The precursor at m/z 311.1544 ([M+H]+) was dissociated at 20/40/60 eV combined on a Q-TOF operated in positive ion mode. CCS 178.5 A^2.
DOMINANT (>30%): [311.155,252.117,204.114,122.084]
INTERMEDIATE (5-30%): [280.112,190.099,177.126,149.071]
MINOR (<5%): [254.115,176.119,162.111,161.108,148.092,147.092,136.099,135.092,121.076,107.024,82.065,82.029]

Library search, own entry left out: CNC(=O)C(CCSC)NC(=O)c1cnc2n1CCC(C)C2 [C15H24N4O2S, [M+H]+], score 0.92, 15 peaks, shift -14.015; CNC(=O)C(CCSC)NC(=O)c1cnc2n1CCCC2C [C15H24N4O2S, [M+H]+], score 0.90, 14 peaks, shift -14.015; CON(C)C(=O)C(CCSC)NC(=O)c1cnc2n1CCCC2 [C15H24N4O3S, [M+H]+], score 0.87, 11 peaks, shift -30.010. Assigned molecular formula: C14H22N4O2S. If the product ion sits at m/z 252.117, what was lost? C2H5NO. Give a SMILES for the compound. CNC(=O)C(CCSC)NC(=O)c1cnc2n1CCCC2.
